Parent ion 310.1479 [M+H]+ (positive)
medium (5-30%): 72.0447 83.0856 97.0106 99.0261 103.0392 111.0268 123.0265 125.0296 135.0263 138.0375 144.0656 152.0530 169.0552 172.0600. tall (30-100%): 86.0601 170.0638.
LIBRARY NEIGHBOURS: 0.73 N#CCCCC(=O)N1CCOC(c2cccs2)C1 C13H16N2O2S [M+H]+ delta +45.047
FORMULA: C16H23NO3S
FRAGMENTS: 170.0638 C8H12NOS+; 125.0296 C6H7NS+; 86.0601 C4H8NO+
GROUPS: amide; morpholine; thiophene
NAME: 2-(cyclohexyloxy)-1-[2-(thiophen-2-yl)morpholin-4-yl]ethan-1-one
SMILES: c1csc(C2CN(C(=O)COC3CCCCC3)CCO2)c1
INSTRUMENT: Bruker timsTOF Pro 2
COLLISION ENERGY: 40 eV
CCS: 176.9
